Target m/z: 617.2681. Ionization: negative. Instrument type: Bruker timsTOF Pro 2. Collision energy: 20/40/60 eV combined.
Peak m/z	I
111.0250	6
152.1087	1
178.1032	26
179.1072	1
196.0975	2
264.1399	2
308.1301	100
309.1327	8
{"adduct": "[2M-H]-", "formula": "C16H20FNO4", "smiles": "CC(C)(Oc1ccc(F)cc1)C(=O)N1CCCC(C(=O)O)C1"}
